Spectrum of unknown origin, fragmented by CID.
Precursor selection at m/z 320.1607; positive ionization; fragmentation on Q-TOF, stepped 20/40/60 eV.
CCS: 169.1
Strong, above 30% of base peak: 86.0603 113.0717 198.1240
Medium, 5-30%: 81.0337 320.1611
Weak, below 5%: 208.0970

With [M+H]+ as the ion type, we get M = 320.1607 - 1.0073 = 319.1534.
Exam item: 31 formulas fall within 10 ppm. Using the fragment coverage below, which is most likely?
C16H21N3O4 +0.7 ppm, 100%
C9H21N9O2S -1.5 ppm, 100%
C11H22ClN7O2 +3.4 ppm, 100%
C12H17N9O2 +9.1 ppm, 100%
No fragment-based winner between C16H21N3O4 and C12H17N9O2; C16H21N3O4 is assigned (+0.7 ppm, RDBE 8).
Fragment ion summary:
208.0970 C11H14NO3+, loss of C5H8N2O
198.1240 C9H16N3O2+, loss of C7H6O2
113.0717 C5H9N2O+, loss of C11H13NO3
86.0603 C4H8NO+, loss of C12H14N2O3
81.0337 C5H5O+, loss of C11H17N3O3
Give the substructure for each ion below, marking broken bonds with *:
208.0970 *C1COCCN1C(=O)CCc1ccco1
198.1240 *N1CCOCC1c1nnc(C(C)C)o1
113.0717 *c1nnc(C(C)C)o1
86.0603 *C1COCCN1*
Taken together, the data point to CC(C)c1nnc(C2COCCN2C(=O)CCc2ccco2)o1 (C16H21N3O4).
